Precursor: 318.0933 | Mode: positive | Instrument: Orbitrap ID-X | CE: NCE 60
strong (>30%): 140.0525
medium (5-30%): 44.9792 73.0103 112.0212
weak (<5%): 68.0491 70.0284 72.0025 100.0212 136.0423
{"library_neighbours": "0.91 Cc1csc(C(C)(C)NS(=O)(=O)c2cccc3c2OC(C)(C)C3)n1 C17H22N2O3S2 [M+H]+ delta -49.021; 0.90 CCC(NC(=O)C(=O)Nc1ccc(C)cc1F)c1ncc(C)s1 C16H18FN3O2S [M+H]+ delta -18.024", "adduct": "[M+H]+", "formula": "C12H19N3O3S2", "rdbe": "5", "smiles": "S1(=O)(=O)CCN(C(=O)NC(CC)c2nc(C)cs2)CC1"}
